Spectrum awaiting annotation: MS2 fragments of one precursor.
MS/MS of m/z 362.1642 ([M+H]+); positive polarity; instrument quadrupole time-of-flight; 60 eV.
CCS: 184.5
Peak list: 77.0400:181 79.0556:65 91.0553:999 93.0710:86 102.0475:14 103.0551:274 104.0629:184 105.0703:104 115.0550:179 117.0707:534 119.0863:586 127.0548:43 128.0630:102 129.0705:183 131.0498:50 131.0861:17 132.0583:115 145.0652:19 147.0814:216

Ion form [M+H]+; neutral M computed as 362.1642 - 1.0073 = 361.1569.
Formula: C19H24ClN3O2, +3.4 ppm, RDBE 9 (one of 67 candidates at 10 ppm).
Explained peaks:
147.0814 C10H11O+, loss of C9H14ClN3O
119.0863 C9H11+, loss of C10H14ClN3O2
117.0707 C9H9+, loss of C10H16ClN3O2
103.0551 C8H7+, loss of C11H18ClN3O2
91.0553 C7H7+, loss of C12H18ClN3O2; benzyl/tropylium
Parts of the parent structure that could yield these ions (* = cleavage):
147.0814 *Cc1cccc2c1COCC2
This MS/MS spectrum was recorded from OC1CC(Cn2cc(Cl)cn2)CC1NCc1cccc2c1COCC2, which has the formula C19H24ClN3O2.
